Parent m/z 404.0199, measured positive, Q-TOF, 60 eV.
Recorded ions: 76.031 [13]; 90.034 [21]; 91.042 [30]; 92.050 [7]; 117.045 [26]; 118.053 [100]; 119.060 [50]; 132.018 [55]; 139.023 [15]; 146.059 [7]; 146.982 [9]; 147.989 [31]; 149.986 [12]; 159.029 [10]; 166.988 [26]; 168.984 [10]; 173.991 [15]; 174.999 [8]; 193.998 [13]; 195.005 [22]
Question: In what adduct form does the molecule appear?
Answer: [M+H]+
Question: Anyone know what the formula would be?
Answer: C14H9ClF3N5O2S
Question: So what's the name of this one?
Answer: N-[4-chloro-3-(trifluoromethyl)phenyl]-3-(1H-1,2,3,4-tetrazol-1-yl)benzene-1-sulfonamide
Question: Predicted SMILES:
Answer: O=S(=O)(Nc1ccc(Cl)c(C(F)(F)F)c1)c1cccc(-n2cnnn2)c1
